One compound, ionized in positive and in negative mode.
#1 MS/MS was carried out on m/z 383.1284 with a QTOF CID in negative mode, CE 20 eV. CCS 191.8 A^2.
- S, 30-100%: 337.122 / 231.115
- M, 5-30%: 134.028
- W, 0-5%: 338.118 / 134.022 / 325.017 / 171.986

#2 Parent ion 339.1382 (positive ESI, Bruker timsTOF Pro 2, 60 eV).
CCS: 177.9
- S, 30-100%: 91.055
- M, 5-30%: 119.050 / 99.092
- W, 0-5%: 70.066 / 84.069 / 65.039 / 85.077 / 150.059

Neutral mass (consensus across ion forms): 338.1302 from 383.1284 as [M+HCOO]-; 338.1309 from 339.1382 as [M+H]+
What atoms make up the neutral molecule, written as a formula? C16H22N2O4S. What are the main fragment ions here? from the [M+HCOO]- precursor, 337.122 C16H21N2O4S-; 231.115 C13H15N2O2-; 134.028 C4H8NO2S-. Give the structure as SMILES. CS(=O)(=O)CCN1CCN(C(=O)C2COc3ccccc32)CC1.
